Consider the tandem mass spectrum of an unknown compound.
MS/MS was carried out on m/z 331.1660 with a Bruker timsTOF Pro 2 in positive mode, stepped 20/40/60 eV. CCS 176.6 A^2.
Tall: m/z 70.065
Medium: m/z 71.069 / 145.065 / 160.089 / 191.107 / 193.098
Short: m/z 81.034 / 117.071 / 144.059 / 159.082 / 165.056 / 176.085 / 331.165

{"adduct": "[M+H]+", "precursor_ion": "C18H23N2O4+", "diagnostic_ions": "70.065 = pyrrolinium (proline/pyrrolidine immonium)", "formula": "C18H22N2O4", "rdbe": "9", "groups": "methoxy; urea; benzene ring; pyrrolidine; furan", "smiles": "COc1ccc(C2CCCN2C(=O)NCc2ccoc2)cc1OC"}
